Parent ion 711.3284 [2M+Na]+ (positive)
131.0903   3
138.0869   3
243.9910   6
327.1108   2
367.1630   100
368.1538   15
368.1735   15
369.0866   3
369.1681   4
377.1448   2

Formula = C17H23F3N2O2
Instrument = Bruker timsTOF Pro 2
Collision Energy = 60 eV
Ccs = 249.1
